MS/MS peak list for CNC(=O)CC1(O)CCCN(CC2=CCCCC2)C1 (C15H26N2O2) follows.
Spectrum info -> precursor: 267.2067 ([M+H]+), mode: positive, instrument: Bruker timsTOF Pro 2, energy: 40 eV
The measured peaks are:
[96.082,100]
[95.087,58]
[124.076,12]
[155.119,9]
[93.071,9]
[138.092,6]
[126.093,5]
[80.051,4]
[82.066,4]
[190.160,3]
[79.055,3]
[81.058,3]
[100.077,3]
[67.056,3]
[81.071,2]
[77.039,2]
Collision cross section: 164.2
